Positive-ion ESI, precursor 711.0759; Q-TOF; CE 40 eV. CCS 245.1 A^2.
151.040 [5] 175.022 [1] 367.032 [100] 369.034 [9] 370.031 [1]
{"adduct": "[2M+Na]+", "neutral_mass": "344.0431", "formula": "C17H10F2N2O2S"}
